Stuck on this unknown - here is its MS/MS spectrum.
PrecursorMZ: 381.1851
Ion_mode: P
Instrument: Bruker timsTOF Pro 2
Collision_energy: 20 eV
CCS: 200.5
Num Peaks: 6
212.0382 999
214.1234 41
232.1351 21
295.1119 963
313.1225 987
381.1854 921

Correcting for [M+H]+, the parent compound comes out at 381.1851 - 1.0073 = 380.1778 Da.
Mass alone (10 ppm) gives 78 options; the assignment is C19H28N2O4S, error +2.2 ppm, RDBE 7.
Peak-by-peak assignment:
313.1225 C14H21N2O4S+, loss of C5H8
295.1119 C14H19N2O3S+, loss of C5H10O
214.1234 C14H16NO+, loss of C5H13NO3S
212.0382 C9H10NO3S+, loss of C10H19NO
Substructures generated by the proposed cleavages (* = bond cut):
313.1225 *OC1CCN(C(=O)c2cc(C)c(C)c(S(N)(=O)=O)c2)CC1
295.1119 *C1CCN(C(=O)c2cc(C)c(C)c(S(N)(=O)=O)c2)CC1
214.1234 *c1cc(C(=O)N2CCC(*)CC2)cc(C)c1C
212.0382 *C(=O)c1cc(C)c(C)c(S(N)(=O)=O)c1
Name: 5-[4-(cyclopentyloxy)piperidine-1-carbonyl]-2,3-dimethylbenzene-1-sulfonamide; Formula: C19H28N2O4S; SMILES: Cc1cc(C(=O)N2CCC(OC3CCCC3)CC2)cc(S(N)(=O)=O)c1C
